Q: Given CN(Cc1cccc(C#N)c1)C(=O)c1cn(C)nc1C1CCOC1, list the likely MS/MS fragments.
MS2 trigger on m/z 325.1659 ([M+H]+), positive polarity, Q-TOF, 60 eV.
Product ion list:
HIGH: 89.0392, 116.0500. MID: 77.0394, 80.0501, 92.0500, 94.0657, 95.0610, 106.0657, 118.0543, 121.0766, 123.0558, 123.0923, 133.0764, 149.0713, 151.0871. LOW: 83.0608, 93.0577, 132.0679, 135.0931.
Collision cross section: 177.1
